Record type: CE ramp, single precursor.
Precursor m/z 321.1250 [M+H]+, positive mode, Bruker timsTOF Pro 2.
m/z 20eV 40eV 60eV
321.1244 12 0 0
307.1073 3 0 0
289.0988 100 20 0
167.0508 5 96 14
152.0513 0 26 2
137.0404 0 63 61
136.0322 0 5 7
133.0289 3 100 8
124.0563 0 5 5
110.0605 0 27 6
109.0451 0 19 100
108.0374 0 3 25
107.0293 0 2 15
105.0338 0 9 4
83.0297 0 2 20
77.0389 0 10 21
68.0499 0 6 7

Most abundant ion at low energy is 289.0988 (C15H14FN2O3+); at high energy it is 109.0451 (C7H6F+).
Formula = C16H17FN2O4
Smiles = c1(C(=O)OC)ccc(F)c(CNC(=O)Cc2c(C)noc2C)c1
